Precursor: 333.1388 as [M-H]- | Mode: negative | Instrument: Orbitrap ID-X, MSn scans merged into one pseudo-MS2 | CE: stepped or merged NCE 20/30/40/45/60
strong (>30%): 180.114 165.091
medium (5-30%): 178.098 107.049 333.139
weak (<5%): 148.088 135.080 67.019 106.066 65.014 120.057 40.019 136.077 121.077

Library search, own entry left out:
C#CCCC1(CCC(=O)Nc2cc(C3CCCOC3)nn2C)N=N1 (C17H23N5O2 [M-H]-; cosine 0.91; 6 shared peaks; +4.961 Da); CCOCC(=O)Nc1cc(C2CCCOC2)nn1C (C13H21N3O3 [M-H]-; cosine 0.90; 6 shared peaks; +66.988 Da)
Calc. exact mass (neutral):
334.1463
What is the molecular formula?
C16H22N4O2S
Q: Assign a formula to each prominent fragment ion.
180.114 C9H14N3O-, 178.098 C9H12N3O-, 165.091 C8H11N3O-, 148.088 C8H10N3-, 107.049 C5H5N3-
Translate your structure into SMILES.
CC(NC(=O)Nc1cc(C2CCCOC2)nn1C)c1cccs1
